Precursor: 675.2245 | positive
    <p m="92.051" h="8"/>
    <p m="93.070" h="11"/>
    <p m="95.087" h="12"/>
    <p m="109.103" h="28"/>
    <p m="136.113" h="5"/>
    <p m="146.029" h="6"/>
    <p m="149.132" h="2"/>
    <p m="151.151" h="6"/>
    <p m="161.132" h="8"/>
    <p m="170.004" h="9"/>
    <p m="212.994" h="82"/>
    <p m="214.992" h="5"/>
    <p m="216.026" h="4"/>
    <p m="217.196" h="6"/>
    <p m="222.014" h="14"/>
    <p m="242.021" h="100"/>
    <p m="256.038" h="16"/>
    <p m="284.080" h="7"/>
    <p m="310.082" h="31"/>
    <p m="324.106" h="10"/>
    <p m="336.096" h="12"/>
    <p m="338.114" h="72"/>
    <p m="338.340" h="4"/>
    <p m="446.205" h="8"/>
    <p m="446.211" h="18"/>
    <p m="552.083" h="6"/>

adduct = [2M+H]+
formula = C13H18F3N3O2S
precursor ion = C26H37F6N6O4S2+
smiles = Cn1cc(S(=O)(=O)N2CC(C)(C)C2C2CC2)c(C(F)(F)F)n1
instrument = Bruker timsTOF Pro 2
collision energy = 20/40/60 eV combined
ccs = 231.4
